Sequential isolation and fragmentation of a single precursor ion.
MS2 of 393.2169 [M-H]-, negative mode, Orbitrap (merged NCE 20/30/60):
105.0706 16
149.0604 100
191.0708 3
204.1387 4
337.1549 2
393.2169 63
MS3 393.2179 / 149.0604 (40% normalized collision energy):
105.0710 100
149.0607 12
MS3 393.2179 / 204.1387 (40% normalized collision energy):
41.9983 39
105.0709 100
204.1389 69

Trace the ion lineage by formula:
C24H29N2O3-, minus C15H20N2O gives C9H9O2-
C24H29N2O3-, minus C11H11NO2 gives C13H18NO-
formula: C24H30N2O3
name: chromafenozide
smiles: N(NC(=O)c1ccc2c(c1C)CCCO2)(C(=O)c1cc(C)cc(C)c1)C(C)(C)C
